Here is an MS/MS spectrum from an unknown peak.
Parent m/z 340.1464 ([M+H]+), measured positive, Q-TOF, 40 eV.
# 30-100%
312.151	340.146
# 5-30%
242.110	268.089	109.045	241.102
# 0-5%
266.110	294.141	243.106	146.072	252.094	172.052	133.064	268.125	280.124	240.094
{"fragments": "312.151 C18H19FN3O+; 268.089 C15H11FN3O+; 266.110 C16H13FN3+; 242.110 C14H13FN3+; 109.045 C7H6F+", "neutral_losses": "CO (carbon monoxide) to 312.151, C3H6O2 (C3H6O2 (methyl acetate or propionic acid)) to 266.110", "diagnostic_ions": "109.045 = fluorobenzyl", "formula": "C19H18FN3O2", "rdbe": "12", "groups": "amide, benzene ring, imidazole, aryl fluoride", "smiles": "O=C(Nc1ccc2[nH]c(Cc3ccccc3F)nc2c1)C1CCCO1"}
